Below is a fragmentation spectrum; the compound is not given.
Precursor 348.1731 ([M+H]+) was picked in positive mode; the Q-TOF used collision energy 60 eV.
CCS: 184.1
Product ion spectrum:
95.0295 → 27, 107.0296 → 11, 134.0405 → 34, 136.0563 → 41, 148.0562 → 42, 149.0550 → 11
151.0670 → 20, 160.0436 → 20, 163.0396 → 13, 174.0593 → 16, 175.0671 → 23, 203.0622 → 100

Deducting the [M+H]+ adduct from the precursor gives 348.1731 - 1.0073 = 347.1658 Da.
52 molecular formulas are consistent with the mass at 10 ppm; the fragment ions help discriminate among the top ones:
C16H19F2N7 -3.4 ppm, 65%
C18H22FN3O3 +3.8 ppm, 97%
C13H20F3N7O -6.7 ppm, 59%
C12H23FN7O2P +6.7 ppm, 59%
Fragment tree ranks C18H22FN3O3 first (+3.8 ppm, RDBE 9).
MS2 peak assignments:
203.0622 C11H8FN2O+, loss of C7H15NO2
175.0671 C10H8FN2+, loss of C8H15NO3
174.0593 C10H7FN2+, loss of C8H16NO3
160.0436 C9H5FN2+, loss of C9H18NO3
95.0295 C6H4F+, loss of C12H19N3O3
Note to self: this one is COCC1CC(OC)CN1C(=O)c1cnn(-c2ccc(F)cc2)c1C, C18H22FN3O3.
